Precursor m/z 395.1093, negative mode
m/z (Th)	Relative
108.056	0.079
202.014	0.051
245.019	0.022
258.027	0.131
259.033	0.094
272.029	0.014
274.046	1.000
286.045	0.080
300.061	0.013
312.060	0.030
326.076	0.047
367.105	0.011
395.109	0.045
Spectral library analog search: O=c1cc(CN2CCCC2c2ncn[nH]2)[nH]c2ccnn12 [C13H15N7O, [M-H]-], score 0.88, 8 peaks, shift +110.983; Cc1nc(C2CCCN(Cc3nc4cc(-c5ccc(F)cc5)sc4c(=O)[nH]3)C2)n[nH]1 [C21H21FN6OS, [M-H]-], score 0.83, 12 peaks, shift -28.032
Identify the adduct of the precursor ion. [M-H]-
Chemical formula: C19H17FN6OS
What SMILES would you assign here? O=c1[nH]c(CN2CCCC2c2ncn[nH]2)nc2cc(-c3ccc(F)cc3)sc12
MS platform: Bruker timsTOF Pro 2
Energy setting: 40 eV
CCS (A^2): 196.3
